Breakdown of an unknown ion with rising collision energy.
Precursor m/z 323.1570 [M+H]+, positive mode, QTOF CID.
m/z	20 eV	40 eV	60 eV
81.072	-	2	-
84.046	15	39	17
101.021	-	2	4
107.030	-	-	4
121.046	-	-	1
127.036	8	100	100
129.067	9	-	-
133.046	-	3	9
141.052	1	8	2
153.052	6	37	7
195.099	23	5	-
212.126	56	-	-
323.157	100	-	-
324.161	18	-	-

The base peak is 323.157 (C17H21F2N2O2+) when the collision energy is low and 127.036 (C7H5F2+) when it is high.
Fragment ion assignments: 212.126 C12H16F2N+, 195.099 C12H13F2+, 153.052 C9H7F2+, 127.036 C7H5F2+, 84.046 C4H6NO+
Composition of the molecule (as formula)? C17H20F2N2O2
Elucidated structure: O=C1CCC(C(=O)NCC2(c3c(F)cccc3F)CCCC2)N1
